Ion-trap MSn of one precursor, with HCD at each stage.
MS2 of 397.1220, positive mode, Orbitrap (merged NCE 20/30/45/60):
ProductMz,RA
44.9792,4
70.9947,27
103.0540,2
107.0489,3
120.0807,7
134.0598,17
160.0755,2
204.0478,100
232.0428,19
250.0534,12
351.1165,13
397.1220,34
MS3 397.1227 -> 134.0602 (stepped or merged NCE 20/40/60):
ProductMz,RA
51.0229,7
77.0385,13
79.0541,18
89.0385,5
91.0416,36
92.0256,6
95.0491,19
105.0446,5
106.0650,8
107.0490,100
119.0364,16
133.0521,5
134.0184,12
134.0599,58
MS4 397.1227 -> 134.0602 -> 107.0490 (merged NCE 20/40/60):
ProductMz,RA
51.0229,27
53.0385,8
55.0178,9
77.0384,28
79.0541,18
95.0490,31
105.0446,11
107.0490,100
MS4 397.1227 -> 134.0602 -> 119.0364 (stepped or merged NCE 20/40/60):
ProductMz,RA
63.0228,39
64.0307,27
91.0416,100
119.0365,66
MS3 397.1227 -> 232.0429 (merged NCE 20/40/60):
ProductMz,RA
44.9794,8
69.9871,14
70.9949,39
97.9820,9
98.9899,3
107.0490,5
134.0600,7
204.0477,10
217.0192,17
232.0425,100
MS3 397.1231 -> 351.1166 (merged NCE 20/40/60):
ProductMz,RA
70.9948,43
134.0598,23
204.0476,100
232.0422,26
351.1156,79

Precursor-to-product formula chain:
C21H21N2O4S+ -(C13H13NO3S)-> C8H8NO+ -(CHN)-> C7H7O+
C21H21N2O4S+ -(C13H13NO3S)-> C8H8NO+ -(CH3)-> C7H5NO+
C21H21N2O4S+ -(C9H11NO2)-> C12H10NO2S+
C21H21N2O4S+ -(CH2O2)-> C20H19N2O2S+
How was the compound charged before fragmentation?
[M+H]+
Predicted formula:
C21H20N2O4S
Structure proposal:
c1(OC)ccccc1-c1nc(CC(=O)NC(Cc2ccccc2)C(=O)O)cs1
